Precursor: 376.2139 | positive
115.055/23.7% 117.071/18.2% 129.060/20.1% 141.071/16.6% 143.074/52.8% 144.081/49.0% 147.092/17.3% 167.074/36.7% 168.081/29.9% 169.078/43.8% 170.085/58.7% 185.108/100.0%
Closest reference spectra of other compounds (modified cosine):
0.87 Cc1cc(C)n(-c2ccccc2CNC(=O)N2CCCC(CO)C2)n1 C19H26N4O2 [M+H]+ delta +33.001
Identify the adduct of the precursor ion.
[M+H]+
What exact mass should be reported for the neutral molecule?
375.2059
Possible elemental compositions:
C22H25N5O (+1.9 ppm), C20H30N3O2P (-2.5 ppm), C15H32ClF2N3O3 (-9.1 ppm); 42 CHNOPSFCl formulas within 10 ppm
What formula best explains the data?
C22H25N5O
Please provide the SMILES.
Cc1cc(C)n(-c2ccccc2CNC(=O)c2cc(N3CCCC3)ccn2)n1
Which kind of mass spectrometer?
Bruker timsTOF Pro 2
Collision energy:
60 eV
Collision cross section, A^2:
193.7
